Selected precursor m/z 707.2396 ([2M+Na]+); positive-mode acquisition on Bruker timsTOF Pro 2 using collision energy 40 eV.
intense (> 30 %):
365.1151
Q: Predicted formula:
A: C15H22N2O5S
